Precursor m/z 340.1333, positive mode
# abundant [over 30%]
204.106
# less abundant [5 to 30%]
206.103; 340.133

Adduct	[M+H]+
Formula	C15H21N3O4S
Fragments	204.106 C9H18NO2S+
Smiles	CN(Cc1nc(-c2ccoc2)no1)C1CCCCC1S(C)(=O)=O
Name	N-{[3-(furan-3-yl)-1,2,4-oxadiazol-5-yl]methyl}-2-methanesulfonyl-N-methylcyclohexan-1-amine
Instrument	Bruker timsTOF Pro 2
Collision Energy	20 eV
Ccs	177.4
